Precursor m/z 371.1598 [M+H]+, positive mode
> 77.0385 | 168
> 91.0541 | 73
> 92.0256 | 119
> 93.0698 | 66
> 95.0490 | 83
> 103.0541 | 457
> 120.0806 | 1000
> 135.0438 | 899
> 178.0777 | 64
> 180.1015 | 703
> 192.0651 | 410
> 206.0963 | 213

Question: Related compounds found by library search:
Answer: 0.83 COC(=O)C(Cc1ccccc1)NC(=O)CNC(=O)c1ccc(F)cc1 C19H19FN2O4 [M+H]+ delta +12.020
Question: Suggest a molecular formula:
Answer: C20H22N2O5
Question: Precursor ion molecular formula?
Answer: C20H23N2O5+
Question: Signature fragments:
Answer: 135.0438 = methylenedioxybenzyl or methoxybenzoyl, 120.0806 = phenylalanine immonium, 91.0541 = benzyl/tropylium, 77.0385 = phenyl
Question: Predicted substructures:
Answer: ester; amide; methoxy; benzene ring
Question: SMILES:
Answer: c1ccccc1CC(NC(=O)CNC(=O)c1ccc(OC)cc1)C(=O)OC
Question: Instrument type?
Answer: Orbitrap ID-X, MSn scans merged into one pseudo-MS2
Question: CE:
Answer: stepped or merged NCE 15/20/40/60
